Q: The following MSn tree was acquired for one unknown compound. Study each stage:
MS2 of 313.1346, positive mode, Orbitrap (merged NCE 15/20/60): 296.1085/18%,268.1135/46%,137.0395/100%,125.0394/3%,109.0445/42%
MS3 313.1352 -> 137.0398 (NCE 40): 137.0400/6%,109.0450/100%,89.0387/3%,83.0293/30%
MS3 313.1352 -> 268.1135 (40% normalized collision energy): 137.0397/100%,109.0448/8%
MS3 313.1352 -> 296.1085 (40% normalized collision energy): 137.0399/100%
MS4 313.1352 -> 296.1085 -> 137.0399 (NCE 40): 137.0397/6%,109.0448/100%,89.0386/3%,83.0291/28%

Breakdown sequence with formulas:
C18H18FN2O2+ -(C10H12N2O)-> C8H6FO+
C18H18FN2O2+ -(CH3NO)-> C17H15FNO+
C18H18FN2O2+ -(H3N)-> C18H15FNO2+ -(C10H9NO)-> C8H6FO+
ADDUCT: [M+H]+
FORMULA: C18H17FN2O2
SMILES: Cc1cc(F)ccc1C(=O)N1Cc2ccccc2CC1C(N)=O
